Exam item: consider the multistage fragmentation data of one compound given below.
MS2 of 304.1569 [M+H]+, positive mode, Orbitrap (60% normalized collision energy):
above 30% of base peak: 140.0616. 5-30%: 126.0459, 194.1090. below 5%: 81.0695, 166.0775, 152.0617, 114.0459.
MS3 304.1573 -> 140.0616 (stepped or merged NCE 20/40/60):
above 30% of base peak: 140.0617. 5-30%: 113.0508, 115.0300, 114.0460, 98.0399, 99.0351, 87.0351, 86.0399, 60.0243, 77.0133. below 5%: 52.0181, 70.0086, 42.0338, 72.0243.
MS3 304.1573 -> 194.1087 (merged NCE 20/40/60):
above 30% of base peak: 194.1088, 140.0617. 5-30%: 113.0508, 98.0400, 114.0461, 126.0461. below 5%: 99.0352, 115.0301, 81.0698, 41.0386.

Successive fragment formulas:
C15H19FN5O+ -(C9H12N2O)-> C6H7FN3+
C15H19FN5O+ -(C5H6N2O)-> C10H13FN3+
1. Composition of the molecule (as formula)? C15H18FN5O
2. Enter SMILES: n1cc(C)cnc1OCC1CCCN(c2ncc(F)cn2)C1
